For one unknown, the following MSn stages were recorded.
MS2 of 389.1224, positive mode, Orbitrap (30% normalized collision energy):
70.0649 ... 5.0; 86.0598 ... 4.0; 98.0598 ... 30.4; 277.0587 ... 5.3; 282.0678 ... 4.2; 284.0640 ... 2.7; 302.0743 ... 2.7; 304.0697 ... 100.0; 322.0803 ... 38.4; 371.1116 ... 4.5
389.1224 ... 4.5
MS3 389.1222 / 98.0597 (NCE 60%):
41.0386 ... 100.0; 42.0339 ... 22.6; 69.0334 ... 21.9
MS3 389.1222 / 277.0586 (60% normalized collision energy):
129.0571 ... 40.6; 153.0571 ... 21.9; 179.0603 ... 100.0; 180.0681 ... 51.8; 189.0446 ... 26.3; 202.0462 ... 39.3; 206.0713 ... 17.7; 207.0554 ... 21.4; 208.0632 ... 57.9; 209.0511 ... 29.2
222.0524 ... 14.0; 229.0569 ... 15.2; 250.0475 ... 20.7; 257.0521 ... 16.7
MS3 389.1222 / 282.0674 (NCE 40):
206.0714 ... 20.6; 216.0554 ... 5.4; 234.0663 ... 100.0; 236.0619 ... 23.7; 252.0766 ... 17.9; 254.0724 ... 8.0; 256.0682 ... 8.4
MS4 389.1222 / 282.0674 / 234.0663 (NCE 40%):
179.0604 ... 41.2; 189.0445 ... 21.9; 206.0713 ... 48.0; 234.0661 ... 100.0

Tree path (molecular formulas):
C19H16F3N4O2+, minus C14H8F3N3O gives C5H8NO+
C19H16F3N4O2+, minus C5H8N2O gives C14H8F3N2O+
What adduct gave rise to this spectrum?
[M+H]+
Assigned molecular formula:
C19H15F3N4O2
Annotation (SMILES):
N#Cc1cc(C(=O)Nc2cccc(CN3CCCC3=O)c2)cnc1C(F)(F)F
